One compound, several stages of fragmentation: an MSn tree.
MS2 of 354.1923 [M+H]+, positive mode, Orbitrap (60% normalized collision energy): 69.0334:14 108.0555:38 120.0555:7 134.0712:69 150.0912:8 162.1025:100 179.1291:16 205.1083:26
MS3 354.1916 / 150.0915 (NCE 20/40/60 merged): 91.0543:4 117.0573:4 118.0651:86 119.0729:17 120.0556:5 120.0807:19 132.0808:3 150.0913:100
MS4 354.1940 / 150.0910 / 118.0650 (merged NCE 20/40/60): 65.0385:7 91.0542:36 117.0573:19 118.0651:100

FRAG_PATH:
C19H24N5O2+, minus C10H12N4O gives C9H12NO+, minus CH4O gives C8H8N+
1. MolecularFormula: C19H23N5O2
2. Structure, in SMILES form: O=C(NC1CCCN(c2cccnn2)C1)C1CCOC1c1cccnc1
